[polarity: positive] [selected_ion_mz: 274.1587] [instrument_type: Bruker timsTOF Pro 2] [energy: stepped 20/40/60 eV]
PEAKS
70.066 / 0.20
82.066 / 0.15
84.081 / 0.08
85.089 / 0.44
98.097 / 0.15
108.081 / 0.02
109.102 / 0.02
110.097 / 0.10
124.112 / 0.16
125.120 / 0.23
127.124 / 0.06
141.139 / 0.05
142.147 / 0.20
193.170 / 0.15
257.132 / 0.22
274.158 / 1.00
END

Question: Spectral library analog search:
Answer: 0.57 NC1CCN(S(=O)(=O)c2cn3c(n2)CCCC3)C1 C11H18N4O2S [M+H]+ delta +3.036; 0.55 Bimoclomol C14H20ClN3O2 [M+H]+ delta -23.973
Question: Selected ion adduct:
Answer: [M+H]+
Question: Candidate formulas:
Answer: C12H23N3O2S (+1.2 ppm), C9H22ClF2N5 (-6.4 ppm), C14H21F2NO2 (-9.6 ppm); 12 CHNOPSFCl formulas within 10 ppm
Question: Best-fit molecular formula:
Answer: C12H23N3O2S
Question: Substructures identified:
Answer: secondary amine; nitrile; sulfonamide; piperazine
Question: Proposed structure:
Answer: CC1(C)CN(S(=O)(=O)CCCC#N)CC(C)(C)N1
